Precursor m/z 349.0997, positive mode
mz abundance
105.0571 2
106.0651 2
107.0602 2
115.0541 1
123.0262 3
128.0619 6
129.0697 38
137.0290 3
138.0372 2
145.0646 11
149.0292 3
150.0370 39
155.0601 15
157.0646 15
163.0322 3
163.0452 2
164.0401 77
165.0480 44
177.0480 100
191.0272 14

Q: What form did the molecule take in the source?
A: [M+H]+
Q: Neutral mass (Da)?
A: 348.0932
Q: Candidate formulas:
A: C9H16ClF3N6O3 (-0.1 ppm), C20H16N2O2S (-2.4 ppm), C14H27Cl2FS2 (+2.6 ppm), C9H18F2N4O6S (+2.6 ppm), C18H10F2N6 (-3.1 ppm); 53 CHNOPSFCl formulas within 5 ppm
Q: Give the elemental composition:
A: C20H16N2O2S
Q: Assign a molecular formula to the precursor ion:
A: C20H17N2O2S+
Q: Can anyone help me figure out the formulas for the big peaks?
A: 177.0480 C9H9N2S+; 165.0480 C8H9N2S+; 164.0401 C8H8N2S+
Q: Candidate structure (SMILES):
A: Cc1cccc2sc(NC(=O)COc3ccc4ccccc4c3)nc12
Q: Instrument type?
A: Orbitrap ID-X
Q: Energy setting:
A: NCE 60%
